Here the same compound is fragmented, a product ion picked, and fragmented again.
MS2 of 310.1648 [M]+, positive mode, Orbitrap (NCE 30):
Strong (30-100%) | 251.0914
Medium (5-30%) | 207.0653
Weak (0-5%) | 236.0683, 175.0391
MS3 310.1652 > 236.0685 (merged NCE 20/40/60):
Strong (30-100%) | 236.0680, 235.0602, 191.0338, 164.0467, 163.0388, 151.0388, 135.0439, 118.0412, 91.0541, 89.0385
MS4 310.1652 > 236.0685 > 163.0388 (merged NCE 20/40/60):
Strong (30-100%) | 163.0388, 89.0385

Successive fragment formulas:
C16H24NO5+ -(C4H12N)-> C12H12O5+ -(C3H5O2)-> C9H7O3+
- Elemental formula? C16H24NO5+
- Name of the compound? sinapine iodide
- Tentative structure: COc1cc(C=CC(=O)OCC[N+](C)(C)C)cc(OC)c1O
